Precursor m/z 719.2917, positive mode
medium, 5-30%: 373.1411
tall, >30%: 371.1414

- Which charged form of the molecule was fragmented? [2M+Na]+
- From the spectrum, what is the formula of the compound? C18H24N2O3S
- Instrument: Bruker timsTOF Pro 2
- Which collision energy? 20/40/60 eV combined
- Collision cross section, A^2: 257.6
